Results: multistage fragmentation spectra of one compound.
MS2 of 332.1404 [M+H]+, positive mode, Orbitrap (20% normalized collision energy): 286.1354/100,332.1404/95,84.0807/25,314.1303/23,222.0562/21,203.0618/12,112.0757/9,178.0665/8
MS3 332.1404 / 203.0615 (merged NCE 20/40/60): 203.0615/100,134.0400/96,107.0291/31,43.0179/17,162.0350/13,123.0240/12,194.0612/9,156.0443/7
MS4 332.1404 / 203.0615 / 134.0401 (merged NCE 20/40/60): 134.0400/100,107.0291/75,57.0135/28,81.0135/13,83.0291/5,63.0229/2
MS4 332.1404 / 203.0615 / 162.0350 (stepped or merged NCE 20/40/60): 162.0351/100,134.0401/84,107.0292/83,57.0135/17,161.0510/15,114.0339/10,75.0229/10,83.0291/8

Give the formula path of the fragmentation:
C17H19FN3O3+, minus C6H11NO2 gives C11H8FN2O+, minus C3H3NO gives C8H5FN+
C17H19FN3O3+, minus C6H11NO2 gives C11H8FN2O+, minus C2H3N gives C9H5FNO+
What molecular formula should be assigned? C17H18FN3O3. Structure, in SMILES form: Cc1oc(-c2ccccc2F)nc1C(=O)NC1C(=O)NCCC1C.
